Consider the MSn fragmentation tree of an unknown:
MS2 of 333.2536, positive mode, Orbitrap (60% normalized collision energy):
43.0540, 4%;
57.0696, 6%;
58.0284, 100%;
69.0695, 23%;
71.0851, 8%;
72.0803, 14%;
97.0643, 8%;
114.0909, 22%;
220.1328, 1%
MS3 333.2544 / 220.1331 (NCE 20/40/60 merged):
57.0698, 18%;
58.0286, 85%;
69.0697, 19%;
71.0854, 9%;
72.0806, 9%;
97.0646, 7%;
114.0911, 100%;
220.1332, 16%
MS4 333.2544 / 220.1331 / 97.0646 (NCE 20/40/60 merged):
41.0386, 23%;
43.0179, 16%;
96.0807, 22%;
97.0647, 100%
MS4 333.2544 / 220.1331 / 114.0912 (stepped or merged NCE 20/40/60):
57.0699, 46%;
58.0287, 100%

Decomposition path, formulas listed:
C20H33N2O2+, minus C7H15N gives C13H18NO2+, minus C7H9NO gives C6H9O+
C20H33N2O2+, minus C7H15N gives C13H18NO2+, minus C7H6O gives C6H12NO+
Adduct: [M+H]+
Formula: C20H32N2O2
Smiles: CC(C)(C)NC(=O)COc1ccc(CNC2CCCCCC2)cc1
